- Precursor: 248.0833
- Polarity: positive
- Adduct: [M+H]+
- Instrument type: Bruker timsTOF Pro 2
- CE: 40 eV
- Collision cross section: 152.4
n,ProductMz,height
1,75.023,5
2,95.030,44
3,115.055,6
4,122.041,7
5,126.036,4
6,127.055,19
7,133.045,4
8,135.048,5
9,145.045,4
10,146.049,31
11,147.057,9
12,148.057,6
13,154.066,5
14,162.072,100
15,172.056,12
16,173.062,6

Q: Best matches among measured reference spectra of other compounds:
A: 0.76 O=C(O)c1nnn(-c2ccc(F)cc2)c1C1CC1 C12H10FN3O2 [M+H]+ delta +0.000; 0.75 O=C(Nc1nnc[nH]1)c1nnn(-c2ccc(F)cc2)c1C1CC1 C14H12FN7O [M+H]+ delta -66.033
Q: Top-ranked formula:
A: C12H10FN3O2
Q: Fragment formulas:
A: 95.030 C6H4F+, 75.023 C6H3+
Q: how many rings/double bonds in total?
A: 9
Q: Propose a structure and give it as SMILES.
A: O=C(O)c1nnn(-c2cccc(F)c2)c1C1CC1
Q: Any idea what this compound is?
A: 5-cyclopropyl-1-(3-fluorophenyl)-1H-1,2,3-triazole-4-carboxylic acid
